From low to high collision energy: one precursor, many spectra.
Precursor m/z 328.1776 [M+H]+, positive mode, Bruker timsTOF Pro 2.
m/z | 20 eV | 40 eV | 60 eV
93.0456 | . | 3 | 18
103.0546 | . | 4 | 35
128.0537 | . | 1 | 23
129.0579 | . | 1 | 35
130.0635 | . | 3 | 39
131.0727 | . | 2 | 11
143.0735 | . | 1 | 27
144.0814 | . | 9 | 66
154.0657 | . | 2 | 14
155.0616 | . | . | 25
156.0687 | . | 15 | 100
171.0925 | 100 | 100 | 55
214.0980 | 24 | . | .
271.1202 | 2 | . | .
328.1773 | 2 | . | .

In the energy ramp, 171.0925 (C11H11N2+) starts as the base peak and 156.0687 (C10H8N2+) ends as it.
Assign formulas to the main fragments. 214.0980 C12H12N3O+; 171.0925 C11H11N2+; 156.0687 C10H8N2+; 155.0616 C10H7N2+; 154.0657 C11H8N+; 131.0727 C9H9N+; 129.0579 C9H7N+; 103.0546 C8H7+
Assigned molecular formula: C17H21N5O2
Structure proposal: CCN1CN(C(=O)NC(C)c2ccccc2-n2cccn2)CC1=O
